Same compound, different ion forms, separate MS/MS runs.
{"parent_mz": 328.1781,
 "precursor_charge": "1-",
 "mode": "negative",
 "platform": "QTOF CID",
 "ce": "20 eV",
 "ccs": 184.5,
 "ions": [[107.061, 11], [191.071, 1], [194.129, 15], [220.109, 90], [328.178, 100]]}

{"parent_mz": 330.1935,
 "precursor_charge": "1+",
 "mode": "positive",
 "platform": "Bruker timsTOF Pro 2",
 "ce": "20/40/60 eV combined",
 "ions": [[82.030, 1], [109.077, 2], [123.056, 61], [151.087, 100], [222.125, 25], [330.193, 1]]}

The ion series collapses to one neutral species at 329.1854 from 328.1781 as [M-H]-, 329.1862 from 330.1935 as [M+H]+.
Question: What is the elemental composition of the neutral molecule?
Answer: C17H23N5O2
Question: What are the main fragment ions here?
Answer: from the [M-H]- precursor, 220.109 C11H14N3O2-, 194.129 C10H16N3O-, 107.061 C6H7N2-
Question: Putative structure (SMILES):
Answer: n1(CC)nc(C)c(C(=O)N(C)CC(=O)Nc2cc(C)ccn2)c1C
